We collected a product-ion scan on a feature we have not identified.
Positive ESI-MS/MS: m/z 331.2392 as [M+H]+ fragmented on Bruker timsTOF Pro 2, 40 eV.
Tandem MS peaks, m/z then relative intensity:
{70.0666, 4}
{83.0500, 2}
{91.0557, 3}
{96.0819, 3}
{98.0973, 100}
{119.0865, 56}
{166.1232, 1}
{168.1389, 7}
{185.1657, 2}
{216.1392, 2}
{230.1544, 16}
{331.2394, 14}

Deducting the [M+H]+ adduct from the precursor gives 331.2392 - 1.0073 = 330.2319 Da.
Candidates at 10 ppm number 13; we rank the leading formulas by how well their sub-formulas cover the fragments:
C13H27FN8O +8.3 ppm, 16%
C20H30N2O2 +3.6 ppm, 15%
C10H28F2N8O2 +4.8 ppm, 11%
Tie-break: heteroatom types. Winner C20H30N2O2 (+3.6 ppm, RDBE 7); runner-up C13H27FN8O needs more element kinds.
The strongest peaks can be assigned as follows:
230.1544 C15H20NO+, loss of C5H11NO
168.1389 C10H18NO+, loss of C10H13NO
119.0865 C9H11+, loss of C11H20N2O2
98.0973 C6H12N+, loss of C14H19NO2
70.0666 C4H8N+, loss of C16H23NO2
Substructure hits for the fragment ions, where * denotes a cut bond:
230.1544 *CCC(CC*)NC(=O)Cc1cc(C)ccc1C
168.1389 *C1CCN(CC2CCOC2)CC1
119.0865 *Cc1cc(C)ccc1C
98.0973 *CN1CCC(*)CC1
What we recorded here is 2-(2,5-dimethylphenyl)-N-{1-[(oxolan-3-yl)methyl]piperidin-4-yl}acetamide, with formula C20H30N2O2 and SMILES Cc1ccc(C)c(CC(=O)NC2CCN(CC3CCOC3)CC2)c1.
